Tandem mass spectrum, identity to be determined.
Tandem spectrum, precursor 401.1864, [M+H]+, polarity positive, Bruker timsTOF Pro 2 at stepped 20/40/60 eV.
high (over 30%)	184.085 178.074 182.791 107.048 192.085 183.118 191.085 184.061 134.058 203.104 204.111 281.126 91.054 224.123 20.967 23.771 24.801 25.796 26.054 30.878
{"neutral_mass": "400.1787", "precursor_ion": "C25H25N2O3+", "fragments": "281.126 C17H17N2O2+, 191.085 C15H11+, 184.061 C11H8N2O+, 134.058 C8H8NO+, 107.048 C7H7O+", "diagnostic_ions": "91.054 = benzyl/tropylium", "formula": "C25H24N2O3", "rdbe": "15", "groups": "amide; lactam; benzene ring", "smiles": "CC(NC(=O)C1CNC(=O)c2ccccc21)c1cccc(OCc2ccccc2)c1"}
